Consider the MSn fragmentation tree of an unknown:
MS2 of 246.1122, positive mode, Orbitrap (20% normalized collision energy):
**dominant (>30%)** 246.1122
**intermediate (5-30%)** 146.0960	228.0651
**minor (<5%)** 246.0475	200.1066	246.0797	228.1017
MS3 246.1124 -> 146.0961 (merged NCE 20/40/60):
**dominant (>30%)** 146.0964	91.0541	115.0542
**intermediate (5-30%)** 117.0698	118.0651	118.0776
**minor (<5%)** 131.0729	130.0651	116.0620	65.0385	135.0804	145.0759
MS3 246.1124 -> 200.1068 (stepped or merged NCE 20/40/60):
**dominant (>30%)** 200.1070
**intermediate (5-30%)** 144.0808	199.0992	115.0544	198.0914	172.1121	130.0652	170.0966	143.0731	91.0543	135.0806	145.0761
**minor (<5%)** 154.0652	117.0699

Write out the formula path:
C14H16NO3+ -(C4H4O3)-> C10H12N+
C14H16NO3+ -(CH2O2)-> C13H14NO+
Q: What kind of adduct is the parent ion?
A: [M+H]+
Q: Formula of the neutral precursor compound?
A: C14H15NO3
Q: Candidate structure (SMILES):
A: O=C(O)C1CC(=O)N(c2ccc3c(c2)CCC3)C1
